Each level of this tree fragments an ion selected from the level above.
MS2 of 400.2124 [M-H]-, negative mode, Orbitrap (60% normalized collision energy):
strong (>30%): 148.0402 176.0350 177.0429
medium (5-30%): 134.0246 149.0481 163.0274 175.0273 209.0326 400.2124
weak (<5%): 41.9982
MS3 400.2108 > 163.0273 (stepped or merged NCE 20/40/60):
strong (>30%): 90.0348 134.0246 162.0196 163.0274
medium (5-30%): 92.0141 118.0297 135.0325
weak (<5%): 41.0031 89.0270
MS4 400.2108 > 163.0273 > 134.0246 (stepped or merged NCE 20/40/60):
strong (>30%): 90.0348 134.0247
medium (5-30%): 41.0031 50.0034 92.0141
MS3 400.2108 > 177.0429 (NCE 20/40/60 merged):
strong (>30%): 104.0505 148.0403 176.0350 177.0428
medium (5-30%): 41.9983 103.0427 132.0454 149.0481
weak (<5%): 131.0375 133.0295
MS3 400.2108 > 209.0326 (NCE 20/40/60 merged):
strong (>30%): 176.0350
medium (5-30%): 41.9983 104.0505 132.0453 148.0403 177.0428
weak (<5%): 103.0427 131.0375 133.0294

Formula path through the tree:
C23H30NO5- -(C15H25O2)-> C8H5NO3- -(CHO)-> C7H4NO2-
C23H30NO5- -(C14H23O2)-> C9H7NO3-
{"formula": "C23H31NO5", "class": "Isoindoles and derivatives / Isoindolines", "smiles": "CC1CCC2C(C)(C)C(O)C(O)CC2(C)C12Cc1c(O)cc3c(c1O2)CNC3=O", "name": "Chartarlactam J"}
